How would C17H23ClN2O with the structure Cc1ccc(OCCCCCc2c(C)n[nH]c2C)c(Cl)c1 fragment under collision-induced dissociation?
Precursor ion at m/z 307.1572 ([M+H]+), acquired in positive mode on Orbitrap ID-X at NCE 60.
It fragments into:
42.0337; 2 / 68.0491; 10 / 69.0569; 13 / 83.0725; 4 / 97.0756; 6 [C5H9N2+] / 109.0756; 100 [C6H9N2+] / 110.0834; 9 [C6H10N2+] / 123.0912; 40 [C7H11N2+] / 137.1069; 4 [C8H13N2+] / 151.1227; 4 [C9H15N2+]
